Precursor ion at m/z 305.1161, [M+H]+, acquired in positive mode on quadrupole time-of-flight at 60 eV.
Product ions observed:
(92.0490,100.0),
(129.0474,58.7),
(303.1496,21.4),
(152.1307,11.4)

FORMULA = C15H17ClN4O
FRAGMENTS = 92.0490 C6H6N+
SMILES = CC1CN(C(=O)c2c[nH]nc2-c2ccccc2Cl)CCN1
NAME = 1-[3-(2-chlorophenyl)-1H-pyrazole-4-carbonyl]-3-methylpiperazine
